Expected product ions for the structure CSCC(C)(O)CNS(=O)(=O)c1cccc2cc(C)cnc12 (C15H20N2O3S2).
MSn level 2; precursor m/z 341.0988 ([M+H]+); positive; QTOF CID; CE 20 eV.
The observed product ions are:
101.042 49
206.028 86
235.054 123
275.086 999
323.089 160
341.099 178
CCS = 174.1
